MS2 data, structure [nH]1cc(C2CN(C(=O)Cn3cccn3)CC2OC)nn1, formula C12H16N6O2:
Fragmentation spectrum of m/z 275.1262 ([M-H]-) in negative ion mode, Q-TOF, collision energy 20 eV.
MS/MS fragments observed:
m/z 135.067 [6.6] [C6H7N4-] | 167.094 [100.0] [C7H11N4O-] | 243.100 [6.3] [C11H11N6O-] | 275.125 [32.0] [C12H15N6O2-]
CCS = 183.1
